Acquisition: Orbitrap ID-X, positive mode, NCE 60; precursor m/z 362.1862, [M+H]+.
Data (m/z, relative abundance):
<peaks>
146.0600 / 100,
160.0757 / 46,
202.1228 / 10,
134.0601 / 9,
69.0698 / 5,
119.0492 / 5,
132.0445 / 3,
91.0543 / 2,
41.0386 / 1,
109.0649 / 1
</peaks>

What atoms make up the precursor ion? C22H24N3O2+. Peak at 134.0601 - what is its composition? C8H8NO+. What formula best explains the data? C22H23N3O2. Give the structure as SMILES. c1c(NC(=O)C(CC(C)C)N2Cc3ccccc3C2=O)ccc2[nH]ccc12.
